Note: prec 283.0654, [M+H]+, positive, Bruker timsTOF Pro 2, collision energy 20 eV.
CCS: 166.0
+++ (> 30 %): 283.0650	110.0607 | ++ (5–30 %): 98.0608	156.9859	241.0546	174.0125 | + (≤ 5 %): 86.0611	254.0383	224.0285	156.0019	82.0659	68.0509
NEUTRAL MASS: 282.0571
PRECURSOR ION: C13H13ClFN2O2+
FRAGMENTS: 241.0546 C11H11ClFN2O+, 174.0125 C7H6ClFNO+, 156.9859 C7H3ClFO+, 98.0608 C5H8NO+
FORMULA: C13H12ClFN2O2
RDBE: 8
GROUPS: amide, benzene ring, aryl fluoride, aryl chloride
SMILES: Cc1noc(C)c1CNC(=O)c1ccc(Cl)c(F)c1
